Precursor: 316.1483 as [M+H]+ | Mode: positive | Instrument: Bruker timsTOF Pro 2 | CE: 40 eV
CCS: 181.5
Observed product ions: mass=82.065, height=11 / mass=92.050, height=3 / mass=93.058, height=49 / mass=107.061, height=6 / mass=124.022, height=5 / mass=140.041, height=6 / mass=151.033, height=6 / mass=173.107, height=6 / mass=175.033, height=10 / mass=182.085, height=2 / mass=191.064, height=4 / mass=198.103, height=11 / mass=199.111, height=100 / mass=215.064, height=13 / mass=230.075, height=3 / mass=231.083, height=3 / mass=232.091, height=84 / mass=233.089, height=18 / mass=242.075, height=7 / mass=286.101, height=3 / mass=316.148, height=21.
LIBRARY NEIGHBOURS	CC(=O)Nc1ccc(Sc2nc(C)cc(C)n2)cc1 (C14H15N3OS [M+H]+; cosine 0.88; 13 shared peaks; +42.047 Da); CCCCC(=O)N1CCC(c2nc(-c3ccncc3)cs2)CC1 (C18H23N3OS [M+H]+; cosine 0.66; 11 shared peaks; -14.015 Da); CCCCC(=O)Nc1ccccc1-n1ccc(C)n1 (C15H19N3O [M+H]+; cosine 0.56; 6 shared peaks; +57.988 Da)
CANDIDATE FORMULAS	C17H21N3OS (+1.6 ppm), C9H25N5O3S2 (+3.6 ppm), C22H18FN (-4.1 ppm), C19H19F2NO (-7.8 ppm), C13H27ClFNO2S (-7.9 ppm); 34 CHNOPSFCl formulas within 10 ppm
FORMULA	C17H21N3OS
FRAGMENTS	242.075 C13H12N3S+, 232.091 C12H14N3S+, 215.064 C12H11N2S+, 93.058 C6H7N+, 82.065 C5H8N+
SMILES	CCC(C)C(=O)Nc1ccc(Sc2nc(C)cc(C)n2)cc1
